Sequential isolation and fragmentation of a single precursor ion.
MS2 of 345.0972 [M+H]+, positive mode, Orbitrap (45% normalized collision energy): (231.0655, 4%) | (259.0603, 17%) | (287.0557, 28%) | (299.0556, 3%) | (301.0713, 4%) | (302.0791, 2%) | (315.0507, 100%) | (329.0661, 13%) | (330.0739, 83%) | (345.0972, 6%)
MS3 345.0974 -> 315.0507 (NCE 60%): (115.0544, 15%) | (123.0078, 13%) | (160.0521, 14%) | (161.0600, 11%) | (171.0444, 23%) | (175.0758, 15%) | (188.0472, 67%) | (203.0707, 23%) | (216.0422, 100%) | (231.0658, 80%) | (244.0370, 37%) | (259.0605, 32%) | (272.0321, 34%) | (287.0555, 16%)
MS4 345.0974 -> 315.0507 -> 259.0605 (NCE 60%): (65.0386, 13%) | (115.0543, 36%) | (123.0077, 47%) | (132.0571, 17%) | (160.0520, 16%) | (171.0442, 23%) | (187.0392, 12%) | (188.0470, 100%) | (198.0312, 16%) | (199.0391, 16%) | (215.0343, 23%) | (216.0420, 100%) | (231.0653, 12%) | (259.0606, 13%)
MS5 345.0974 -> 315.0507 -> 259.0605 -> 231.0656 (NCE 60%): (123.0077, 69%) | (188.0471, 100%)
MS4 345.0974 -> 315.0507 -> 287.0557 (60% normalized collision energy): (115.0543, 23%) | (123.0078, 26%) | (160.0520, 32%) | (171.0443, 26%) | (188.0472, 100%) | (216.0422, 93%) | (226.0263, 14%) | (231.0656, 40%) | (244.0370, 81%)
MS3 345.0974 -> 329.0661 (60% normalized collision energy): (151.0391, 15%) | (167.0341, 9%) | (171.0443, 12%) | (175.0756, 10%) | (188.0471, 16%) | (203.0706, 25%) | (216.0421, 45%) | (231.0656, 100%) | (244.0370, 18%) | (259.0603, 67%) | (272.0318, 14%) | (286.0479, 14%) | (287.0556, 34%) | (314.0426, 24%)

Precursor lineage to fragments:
C18H17O7+ -(C2H6)-> C16H11O7+ -(C2O2)-> C14H11O5+ -(CO)-> C13H11O4+
C18H17O7+ -(C2H6)-> C16H11O7+ -(CO)-> C15H11O6+
C18H17O7+ -(CH4)-> C17H13O7+
What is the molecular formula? C18H16O7. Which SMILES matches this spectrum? COc1cc(O)c2c(=O)c(OC)c(-c3ccc(O)c(OC)c3)oc2c1. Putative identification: Pachypodol.
